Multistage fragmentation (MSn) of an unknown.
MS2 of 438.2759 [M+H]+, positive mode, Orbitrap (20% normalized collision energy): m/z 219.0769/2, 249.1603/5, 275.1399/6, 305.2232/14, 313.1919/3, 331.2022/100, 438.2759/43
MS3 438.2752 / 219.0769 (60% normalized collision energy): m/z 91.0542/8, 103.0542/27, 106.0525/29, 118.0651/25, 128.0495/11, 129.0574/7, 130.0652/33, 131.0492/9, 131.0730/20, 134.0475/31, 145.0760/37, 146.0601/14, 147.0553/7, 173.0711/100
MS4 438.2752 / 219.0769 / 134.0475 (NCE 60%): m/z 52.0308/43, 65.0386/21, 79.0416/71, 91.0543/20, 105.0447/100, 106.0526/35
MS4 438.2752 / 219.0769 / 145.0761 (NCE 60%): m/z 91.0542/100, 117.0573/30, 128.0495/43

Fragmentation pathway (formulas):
C26H36N3O3+, minus C15H25N gives C11H11N2O3+, minus C4H5O2 gives C7H6N2O+
Question: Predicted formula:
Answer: C26H35N3O3
Question: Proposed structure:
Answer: C1C(C(=O)O)C1c1ccc(N(CC(C)C)CC(C)C)c(NC(=O)Nc2ccc(C)cc2)c1
Question: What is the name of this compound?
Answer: IDO-IN-4
